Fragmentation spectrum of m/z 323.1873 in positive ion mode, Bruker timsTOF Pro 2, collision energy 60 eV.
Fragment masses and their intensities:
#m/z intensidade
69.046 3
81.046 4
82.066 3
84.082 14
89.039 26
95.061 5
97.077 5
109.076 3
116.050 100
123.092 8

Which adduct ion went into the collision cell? [M+H]+. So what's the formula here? C19H22N4O. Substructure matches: amide; nitrile; benzene ring; piperidine; pyrazole. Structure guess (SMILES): CCn1cc(C2CCN(C(=O)Cc3ccc(C#N)cc3)CC2)cn1.
